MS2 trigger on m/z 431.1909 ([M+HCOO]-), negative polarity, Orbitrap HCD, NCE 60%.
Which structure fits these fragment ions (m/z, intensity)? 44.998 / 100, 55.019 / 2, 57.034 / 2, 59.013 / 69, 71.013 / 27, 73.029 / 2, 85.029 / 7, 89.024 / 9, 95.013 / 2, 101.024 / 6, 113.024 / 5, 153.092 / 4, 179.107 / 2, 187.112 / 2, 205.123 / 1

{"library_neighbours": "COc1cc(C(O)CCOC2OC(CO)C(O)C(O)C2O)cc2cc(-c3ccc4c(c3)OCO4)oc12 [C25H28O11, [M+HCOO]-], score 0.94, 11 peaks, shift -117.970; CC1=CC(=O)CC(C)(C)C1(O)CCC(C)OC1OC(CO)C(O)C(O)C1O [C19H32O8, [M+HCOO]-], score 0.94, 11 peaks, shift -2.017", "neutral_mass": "386.1941", "candidate_formulas": "C16H22N10O2 (-0.1 ppm), C18H33F3OS2 (+0.5 ppm), C19H30O8 (-3.5 ppm); 38 CHNOPSFCl formulas within 5 ppm", "formula": "C19H30O8", "fragments": "89.024 C3H5O3-, 85.029 C4H5O2-, 71.013 C3H3O2-, 59.013 C2H3O2-, 44.998 CHO2-", "smiles": "CC1=CC(=O)CC(C)(C)C1C=CC(CO)OC1OC(CO)C(O)C(O)C1O", "reported_from": "Opuntia ficus-indica"}
